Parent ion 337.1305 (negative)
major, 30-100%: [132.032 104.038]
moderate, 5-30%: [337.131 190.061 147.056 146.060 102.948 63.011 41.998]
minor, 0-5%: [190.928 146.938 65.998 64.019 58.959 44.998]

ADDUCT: [M-H]-
NEUTRAL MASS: 338.1379
FORMULA: C18H18N4O3
FRAGMENTS: 190.061 C9H8N3O2-, 147.056 C8H7N2O-, 146.060 C9H8NO-, 132.032 C7H4N2O-, 104.038 C6H4N2-, 41.998 CNO-
DIAGNOSTIC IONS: 41.998 = cyanate
RDBE: 12
SMILES: COc1ccn2ncc(C(=O)NC(Cc3ccccc3)C(N)=O)c2c1
INSTRUMENT: Orbitrap ID-X, MSn scans merged into one pseudo-MS2
COLLISION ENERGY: merged NCE 20/30/40/60
